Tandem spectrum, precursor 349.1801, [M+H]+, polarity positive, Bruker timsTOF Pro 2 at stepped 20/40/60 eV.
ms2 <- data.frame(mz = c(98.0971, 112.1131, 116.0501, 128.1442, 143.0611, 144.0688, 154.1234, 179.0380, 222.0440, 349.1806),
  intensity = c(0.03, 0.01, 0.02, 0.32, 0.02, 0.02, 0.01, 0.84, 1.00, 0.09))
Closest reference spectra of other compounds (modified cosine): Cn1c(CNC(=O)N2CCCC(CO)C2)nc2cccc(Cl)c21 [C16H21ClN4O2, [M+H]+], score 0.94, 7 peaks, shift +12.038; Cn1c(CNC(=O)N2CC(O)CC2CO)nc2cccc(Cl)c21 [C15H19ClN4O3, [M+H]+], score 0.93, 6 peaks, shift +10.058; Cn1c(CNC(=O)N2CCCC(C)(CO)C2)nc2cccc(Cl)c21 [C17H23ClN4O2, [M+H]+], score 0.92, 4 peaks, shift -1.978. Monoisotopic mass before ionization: 348.1717. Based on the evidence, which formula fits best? C18H25ClN4O. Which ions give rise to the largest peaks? 222.0440 C10H9ClN3O+, 179.0380 C9H8ClN2+, 128.1442 C8H18N+, 98.0971 C6H12N+. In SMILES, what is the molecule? CC1CCN(C(=O)NCc2nc3cccc(Cl)c3n2C)CC1(C)C.
